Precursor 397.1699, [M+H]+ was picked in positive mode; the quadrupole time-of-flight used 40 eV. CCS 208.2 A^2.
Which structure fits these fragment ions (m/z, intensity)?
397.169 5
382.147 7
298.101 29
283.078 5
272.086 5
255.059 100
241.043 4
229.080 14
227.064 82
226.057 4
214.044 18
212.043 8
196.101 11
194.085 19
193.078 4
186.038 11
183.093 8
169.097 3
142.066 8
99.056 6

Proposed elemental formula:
C21H24N4O2S
Canonical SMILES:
Cc1ccccc1-n1nc(C)c2cc(C(=O)NC3CCN(C(C)C)C3=O)sc21
